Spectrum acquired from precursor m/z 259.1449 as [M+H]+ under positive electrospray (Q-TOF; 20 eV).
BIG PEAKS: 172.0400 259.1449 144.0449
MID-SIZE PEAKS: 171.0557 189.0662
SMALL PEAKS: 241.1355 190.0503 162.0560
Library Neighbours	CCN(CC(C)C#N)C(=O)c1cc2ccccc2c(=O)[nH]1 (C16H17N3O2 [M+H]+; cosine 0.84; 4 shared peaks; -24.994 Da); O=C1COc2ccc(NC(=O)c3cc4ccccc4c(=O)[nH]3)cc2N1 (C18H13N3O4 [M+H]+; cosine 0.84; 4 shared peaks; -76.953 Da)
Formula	C15H18N2O2
Groups	amide, benzene ring, pyridine
Smiles	c12ccccc1cc(C(=O)NCC(C)(C)C)[nH]c2=O
